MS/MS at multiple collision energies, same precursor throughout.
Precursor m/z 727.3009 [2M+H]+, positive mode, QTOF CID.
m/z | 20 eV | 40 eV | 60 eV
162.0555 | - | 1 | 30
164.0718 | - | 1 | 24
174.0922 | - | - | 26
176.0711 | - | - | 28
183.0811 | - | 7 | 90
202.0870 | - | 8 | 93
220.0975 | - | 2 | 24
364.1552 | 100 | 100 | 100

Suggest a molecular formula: C22H21NO4. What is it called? 6-[2-hydroxy-3-(naphthalen-2-yloxy)propoxy]-1,2,3,4-tetrahydroquinolin-2-one. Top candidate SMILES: O=C1CCc2cc(OCC(O)COc3ccc4ccccc4c3)ccc2N1.
